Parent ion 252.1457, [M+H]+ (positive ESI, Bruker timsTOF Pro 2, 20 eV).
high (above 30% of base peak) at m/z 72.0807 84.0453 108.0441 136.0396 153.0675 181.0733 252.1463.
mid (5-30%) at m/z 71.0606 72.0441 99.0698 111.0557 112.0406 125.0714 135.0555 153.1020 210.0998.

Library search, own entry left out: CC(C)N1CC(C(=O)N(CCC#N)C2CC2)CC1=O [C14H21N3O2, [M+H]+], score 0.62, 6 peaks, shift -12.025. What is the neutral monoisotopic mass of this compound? 251.1382. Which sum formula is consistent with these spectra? C11H17N5O2. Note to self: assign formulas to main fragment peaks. 181.0733 C7H9N4O2+; 153.0675 C7H9N2O2+; 108.0441 C6H6NO+; 84.0453 C4H6NO+; 72.0807 C4H10N+. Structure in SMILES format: CC(C)N1CC(C(=O)NCc2c[nH]nn2)CC1=O.
